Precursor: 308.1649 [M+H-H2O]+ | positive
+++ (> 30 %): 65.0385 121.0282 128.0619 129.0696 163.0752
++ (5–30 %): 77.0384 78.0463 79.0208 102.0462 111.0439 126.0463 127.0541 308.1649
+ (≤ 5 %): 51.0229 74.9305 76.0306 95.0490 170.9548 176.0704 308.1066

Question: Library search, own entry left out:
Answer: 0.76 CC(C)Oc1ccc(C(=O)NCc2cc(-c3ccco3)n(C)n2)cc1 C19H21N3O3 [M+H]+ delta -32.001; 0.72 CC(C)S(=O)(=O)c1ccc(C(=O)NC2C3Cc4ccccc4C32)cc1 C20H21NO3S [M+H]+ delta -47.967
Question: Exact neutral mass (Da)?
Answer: 325.1678
Question: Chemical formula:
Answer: C20H23NO3
Question: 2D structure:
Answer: CC(C)Oc1ccc(C(=O)NCC2(O)Cc3ccccc3C2)cc1
Question: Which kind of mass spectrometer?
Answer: Orbitrap ID-X, MSn scans merged into one pseudo-MS2
Question: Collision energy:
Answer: merged NCE 20/30/40/60
